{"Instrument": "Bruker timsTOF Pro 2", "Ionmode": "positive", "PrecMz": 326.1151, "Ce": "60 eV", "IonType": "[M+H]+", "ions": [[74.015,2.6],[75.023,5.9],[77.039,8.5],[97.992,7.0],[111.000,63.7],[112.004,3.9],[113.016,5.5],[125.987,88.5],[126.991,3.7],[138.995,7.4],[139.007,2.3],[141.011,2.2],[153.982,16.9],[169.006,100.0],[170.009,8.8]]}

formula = C16H20ClNO4
rdbe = 7
groups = carboxylic acid; amide; methoxy; benzene ring; piperidine; aryl chloride
smiles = COc1cc(Cl)ccc1C(=O)N1CCCC(CCC(=O)O)C1
